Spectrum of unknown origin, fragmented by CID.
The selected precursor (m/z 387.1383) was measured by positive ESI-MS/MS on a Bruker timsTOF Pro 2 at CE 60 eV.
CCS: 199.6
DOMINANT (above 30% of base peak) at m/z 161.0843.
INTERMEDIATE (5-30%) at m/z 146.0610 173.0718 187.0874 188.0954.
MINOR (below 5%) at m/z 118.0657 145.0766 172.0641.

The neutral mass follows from [M+H]+ as 387.1383 - 1.0073 = 386.1310 Da.
140 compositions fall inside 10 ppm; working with C20H22N2O4S (+2.6 ppm; RDBE 11).
My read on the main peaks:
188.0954 C11H12N2O+, loss of C9H11O3S
187.0874 C11H11N2O+, loss of C9H12O3S
173.0718 C10H9N2O+, loss of C10H14O3S
146.0610 C9H8NO+, loss of C11H15NO3S
145.0766 C9H9N2+, loss of C11H14O4S
Cleavage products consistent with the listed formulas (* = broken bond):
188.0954 *Nc1ccc2[nH]c(CC)cc(=O)c2c1
187.0874 *Nc1ccc2[nH]c(CC)cc(=O)c2c1
173.0718 *Cc1cc(=O)c2cc(N*)ccc2[nH]1
146.0610 *c1ccc2[nH]c(*)cc(=O)c2c1
Record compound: N-(2-ethyl-4-oxo-1,4-dihydroquinolin-6-yl)-4-methoxy-3,5-dimethylbenzene-1-sulfonamide [C20H22N2O4S] CCc1cc(=O)c2cc(NS(=O)(=O)c3cc(C)c(OC)c(C)c3)ccc2[nH]1
